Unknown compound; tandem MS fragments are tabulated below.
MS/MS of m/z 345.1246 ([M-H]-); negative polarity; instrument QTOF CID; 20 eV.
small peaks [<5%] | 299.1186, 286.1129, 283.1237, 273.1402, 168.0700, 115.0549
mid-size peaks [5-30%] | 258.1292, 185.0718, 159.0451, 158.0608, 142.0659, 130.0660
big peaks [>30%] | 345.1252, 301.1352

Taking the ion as [M-H]-, the neutral mass is 345.1246 + 1.0073 = 346.1319 Da.
Within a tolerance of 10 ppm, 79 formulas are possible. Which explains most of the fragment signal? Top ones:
C12H20FN6O3P +0.1 ppm, 100%
C21H18N2O3 +0.4 ppm, 100%
C11H16F2N8O3 +1.5 ppm, 100%
C13H22N4O5S +2.3 ppm, 100%
C18H19FN2O4 -2.9 ppm, 100%
Tied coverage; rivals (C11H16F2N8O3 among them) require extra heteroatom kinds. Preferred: C21H18N2O3, +0.4 ppm, RDBE 14.
Diagnostic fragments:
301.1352 C20H17N2O-, loss of carbon dioxide (CO2)
286.1129 C19H14N2O-, loss of C2H3O2
185.0718 C11H9N2O-, loss of C10H8O2
159.0451 C10H7O2-, loss of C11H10N2O
158.0608 C10H8NO-, loss of C11H9NO2
142.0659 C10H8N-, loss of C11H9NO3
130.0660 C9H8N-, loss of C12H9NO3
Putative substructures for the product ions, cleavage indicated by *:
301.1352 *C1(NC(=O)c2cc(C)nc3ccccc23)Cc2ccccc2C1
286.1129 *c1cc(C(=O)NC2(*)Cc3ccccc3C2)c2ccccc2n1
185.0718 *NC(=O)c1cc(C)nc2ccccc12
159.0451 *C1(C(=O)O)Cc2ccccc2C1
Best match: 2-(2-methylquinoline-4-amido)-2,3-dihydro-1H-indene-2-carboxylic acid (C21H18N2O3), SMILES Cc1cc(C(=O)NC2(C(=O)O)Cc3ccccc3C2)c2ccccc2n1
